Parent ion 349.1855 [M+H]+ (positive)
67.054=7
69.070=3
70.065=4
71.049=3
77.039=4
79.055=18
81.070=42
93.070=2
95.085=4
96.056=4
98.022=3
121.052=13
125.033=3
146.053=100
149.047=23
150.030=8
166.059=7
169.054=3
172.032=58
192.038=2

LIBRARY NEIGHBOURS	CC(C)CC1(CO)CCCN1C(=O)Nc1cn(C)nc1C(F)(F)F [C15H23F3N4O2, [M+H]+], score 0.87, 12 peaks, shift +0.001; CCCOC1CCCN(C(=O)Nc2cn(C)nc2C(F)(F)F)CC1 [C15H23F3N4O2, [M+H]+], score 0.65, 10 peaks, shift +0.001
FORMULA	C15H23F3N4O2
PRECURSOR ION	C15H24F3N4O2+
SMILES	Cn1cc(NC(=O)NCCC2CCC(C)(C)CO2)c(C(F)(F)F)n1
INSTRUMENT	Bruker timsTOF Pro 2
COLLISION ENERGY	60 eV
CCS	180.1
